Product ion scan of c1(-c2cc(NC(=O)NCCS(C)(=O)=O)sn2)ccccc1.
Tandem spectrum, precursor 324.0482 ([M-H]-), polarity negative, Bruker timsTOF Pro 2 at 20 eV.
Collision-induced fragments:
- strong (over 30%): 175.034
- medium (5 to 30%): 78.987,244.055,324.048
- weak (up to 5%): 218.038
Collision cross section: 176.5
